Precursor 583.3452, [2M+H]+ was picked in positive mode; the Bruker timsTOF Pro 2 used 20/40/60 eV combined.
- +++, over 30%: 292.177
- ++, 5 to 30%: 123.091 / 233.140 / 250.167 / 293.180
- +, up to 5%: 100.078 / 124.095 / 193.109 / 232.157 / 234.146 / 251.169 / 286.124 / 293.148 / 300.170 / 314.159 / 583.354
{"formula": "C14H21N5O2", "smiles": "Cc1n[nH]c(C)c1C(C)c1nc(C(C)(C)NC(C)=O)no1"}
